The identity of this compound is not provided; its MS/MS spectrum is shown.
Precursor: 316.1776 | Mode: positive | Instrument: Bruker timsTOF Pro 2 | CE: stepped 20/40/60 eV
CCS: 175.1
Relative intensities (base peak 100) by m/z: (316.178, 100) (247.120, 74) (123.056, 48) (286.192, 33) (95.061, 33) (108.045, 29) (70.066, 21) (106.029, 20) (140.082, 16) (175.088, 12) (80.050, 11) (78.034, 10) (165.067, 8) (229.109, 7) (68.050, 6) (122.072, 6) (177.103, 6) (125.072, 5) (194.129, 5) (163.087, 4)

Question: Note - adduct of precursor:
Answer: [M+H]+
Question: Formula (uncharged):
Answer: C16H21N5O2
Question: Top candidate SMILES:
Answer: Cc1cnn(CC(=O)NCc2ccncc2OC2CCNC2)c1
